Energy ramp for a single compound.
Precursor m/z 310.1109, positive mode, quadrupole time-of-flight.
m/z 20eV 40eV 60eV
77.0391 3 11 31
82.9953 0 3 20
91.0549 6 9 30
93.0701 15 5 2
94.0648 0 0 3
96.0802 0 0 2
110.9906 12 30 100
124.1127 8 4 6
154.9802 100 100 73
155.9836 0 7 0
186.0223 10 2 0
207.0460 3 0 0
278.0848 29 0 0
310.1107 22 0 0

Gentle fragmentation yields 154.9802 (C6H3O3S+) as the main ion, while stronger fragmentation makes 110.9906 (C5H3OS+) the main ion.
1. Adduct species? [M+H]+
2. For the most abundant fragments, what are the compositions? 278.0848 C14H16NO3S+, 186.0223 C7H8NO3S+, 154.9802 C6H3O3S+, 110.9906 C5H3OS+, 93.0701 C7H9+, 91.0549 C7H7+, 82.9953 C4H3S+, 77.0391 C6H5+
3. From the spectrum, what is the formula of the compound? C15H19NO4S
4. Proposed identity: 5-({3-methoxyspiro[3.3]heptan-1-yl}(methyl)carbamoyl)thiophene-2-carboxylic acid
5. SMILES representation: COC1CC(N(C)C(=O)c2ccc(C(=O)O)s2)C12CCC2
